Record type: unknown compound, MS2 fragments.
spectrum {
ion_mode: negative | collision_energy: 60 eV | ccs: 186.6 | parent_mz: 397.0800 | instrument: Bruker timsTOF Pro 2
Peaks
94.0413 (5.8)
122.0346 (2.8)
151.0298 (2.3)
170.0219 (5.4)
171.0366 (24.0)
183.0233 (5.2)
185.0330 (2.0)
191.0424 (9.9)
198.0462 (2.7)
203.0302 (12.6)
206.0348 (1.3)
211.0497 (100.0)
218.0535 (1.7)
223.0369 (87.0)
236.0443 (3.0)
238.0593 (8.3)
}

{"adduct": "[M-H]-", "neutral_mass": "398.0870", "formula": "C16H14ClF3N6O", "rdbe": "11", "groups": "amide, benzene ring, pyrazole, trifluoromethyl, aryl chloride", "smiles": "Cc1cc(NC(=O)CCc2nnc[nH]2)n(-c2cc(C(F)(F)F)ccc2Cl)n1"}
